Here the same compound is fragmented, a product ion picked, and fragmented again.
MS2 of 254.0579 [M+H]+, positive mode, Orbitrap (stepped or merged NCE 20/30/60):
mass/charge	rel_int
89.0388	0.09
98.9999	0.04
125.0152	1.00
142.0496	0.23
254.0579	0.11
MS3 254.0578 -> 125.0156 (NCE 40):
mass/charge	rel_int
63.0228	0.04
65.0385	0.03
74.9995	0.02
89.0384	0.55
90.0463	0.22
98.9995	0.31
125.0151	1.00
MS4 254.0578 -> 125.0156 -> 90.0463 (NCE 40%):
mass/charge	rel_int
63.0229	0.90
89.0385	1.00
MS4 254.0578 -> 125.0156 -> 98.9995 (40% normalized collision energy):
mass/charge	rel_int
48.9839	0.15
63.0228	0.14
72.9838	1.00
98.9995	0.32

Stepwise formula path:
C12H13ClNO3+ -(C5H7NO3)-> C7H6Cl+ -(Cl)-> C7H6+
C12H13ClNO3+ -(C5H7NO3)-> C7H6Cl+ -(C2H2)-> C5H4Cl+
So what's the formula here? C12H12ClNO3
Top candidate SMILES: N1(Cc2ccc(Cl)cc2)CC(C(=O)O)CC1=O
